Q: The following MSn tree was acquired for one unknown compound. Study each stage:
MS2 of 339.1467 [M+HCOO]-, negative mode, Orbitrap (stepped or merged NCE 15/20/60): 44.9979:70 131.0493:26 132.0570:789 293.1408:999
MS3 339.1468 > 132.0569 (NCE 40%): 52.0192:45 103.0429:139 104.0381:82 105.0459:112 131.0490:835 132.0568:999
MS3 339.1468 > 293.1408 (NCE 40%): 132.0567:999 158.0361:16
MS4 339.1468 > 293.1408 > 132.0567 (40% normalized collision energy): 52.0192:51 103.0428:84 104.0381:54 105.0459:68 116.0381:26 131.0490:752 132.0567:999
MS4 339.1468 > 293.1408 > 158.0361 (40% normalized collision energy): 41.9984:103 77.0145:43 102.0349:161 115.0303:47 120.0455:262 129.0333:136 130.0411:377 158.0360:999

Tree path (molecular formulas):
C18H19N4O3- -(C11H13NO3)-> C7H6N3-
C18H19N4O3- -(CH2O2)-> C17H17N4O- -(C10H11NO)-> C7H6N3-
C18H19N4O3- -(CH2O2)-> C17H17N4O- -(C9H13N)-> C8H4N3O-
Molecular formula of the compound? C17H18N4O
Candidate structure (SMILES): CC(CNC(=O)Nc1ccc2[nH]ncc2c1)c1ccccc1
